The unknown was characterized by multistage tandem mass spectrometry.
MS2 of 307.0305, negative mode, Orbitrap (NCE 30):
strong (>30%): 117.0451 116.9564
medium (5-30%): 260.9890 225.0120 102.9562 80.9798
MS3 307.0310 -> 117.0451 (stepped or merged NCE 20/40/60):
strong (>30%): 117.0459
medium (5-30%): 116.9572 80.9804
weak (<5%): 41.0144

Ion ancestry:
C14H12ClN2O2S- -(C7H7ClO2S)-> C7H5N2-
{"adduct": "[M-H]-", "formula": "C14H13ClN2O2S", "smiles": "CCOc1ccccc1C=NNC(=O)c1ccc(Cl)s1"}
